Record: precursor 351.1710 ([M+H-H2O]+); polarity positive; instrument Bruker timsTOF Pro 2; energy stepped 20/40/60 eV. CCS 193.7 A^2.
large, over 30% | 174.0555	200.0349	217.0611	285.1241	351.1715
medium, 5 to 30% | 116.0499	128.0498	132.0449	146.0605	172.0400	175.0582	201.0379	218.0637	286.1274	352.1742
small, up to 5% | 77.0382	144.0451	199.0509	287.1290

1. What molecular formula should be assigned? C21H24N2O4
2. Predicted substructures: carboxylic acid, amide, benzene ring
3. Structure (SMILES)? O=C(NC1CCCC1)c1ccc(NC(=O)C2C3C=CC(C3)C2C(=O)O)cc1
